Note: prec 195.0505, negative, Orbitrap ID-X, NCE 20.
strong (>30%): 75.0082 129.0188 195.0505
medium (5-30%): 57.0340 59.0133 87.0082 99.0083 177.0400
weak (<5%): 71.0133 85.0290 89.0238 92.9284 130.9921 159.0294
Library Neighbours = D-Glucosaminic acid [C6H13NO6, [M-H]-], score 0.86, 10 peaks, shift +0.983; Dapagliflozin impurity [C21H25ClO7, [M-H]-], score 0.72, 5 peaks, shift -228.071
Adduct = [M-H]-
Formula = C6H12O7
Fragments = 129.0188 C5H5O4-; 99.0083 C4H3O3-; 75.0082 C2H3O3-
Diagnostic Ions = 59.0133 = acetate or sugar cross-ring ion
Class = Organic oxygen compounds > Organooxygen compounds > Carbohydrates and carbohydrate conjugates
Np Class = Carbohydrates; Saccharides; Monosaccharides
Name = gluconic acid
Smiles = O=C(O)C(O)C(O)C(O)C(O)CO
